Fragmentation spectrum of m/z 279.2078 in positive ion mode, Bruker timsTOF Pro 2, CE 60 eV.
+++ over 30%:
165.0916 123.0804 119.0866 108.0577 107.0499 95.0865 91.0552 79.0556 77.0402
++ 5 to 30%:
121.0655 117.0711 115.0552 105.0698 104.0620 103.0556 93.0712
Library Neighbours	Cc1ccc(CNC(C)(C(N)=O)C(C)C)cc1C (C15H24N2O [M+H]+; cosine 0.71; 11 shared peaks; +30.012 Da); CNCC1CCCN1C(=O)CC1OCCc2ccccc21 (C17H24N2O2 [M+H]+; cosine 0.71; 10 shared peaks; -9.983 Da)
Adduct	[M+H]+
Formula	C16H26N2O2
Precursor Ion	C16H27N2O2+
Fragments	165.0916 C10H13O2+; 123.0804 C8H11O+; 119.0866 C9H11+; 108.0577 C7H8O+; 107.0499 C7H7O+; 95.0865 C7H11+; 91.0552 C7H7+; 79.0556 C6H7+
Smiles	c1(C)oc(C(C)(C)C)cc1C(=O)N1CCC(CN)CC1
